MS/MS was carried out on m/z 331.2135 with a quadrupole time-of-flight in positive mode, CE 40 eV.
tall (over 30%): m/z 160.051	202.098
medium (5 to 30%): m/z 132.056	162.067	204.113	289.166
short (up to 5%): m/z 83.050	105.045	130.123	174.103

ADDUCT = [M+H]+
FORMULA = C18H26N4O2
GROUPS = amide; pyridine; pyrazole
SMILES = C1CC(CN(CC)C(=O)c2cc3cnn(C(C)C)c3nc2C)CO1
